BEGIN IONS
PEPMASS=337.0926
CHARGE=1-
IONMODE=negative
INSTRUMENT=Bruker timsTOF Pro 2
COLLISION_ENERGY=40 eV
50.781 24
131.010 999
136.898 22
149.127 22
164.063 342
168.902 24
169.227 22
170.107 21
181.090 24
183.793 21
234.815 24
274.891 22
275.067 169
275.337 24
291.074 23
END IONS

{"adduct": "[M-H]-", "neutral_mass": "338.0991", "formula": "C15H13F3N4O2", "smiles": "C1CN(C(=O)c2cc(F)c(F)cc2F)CC1c1cc(O)nc(N)n1"}
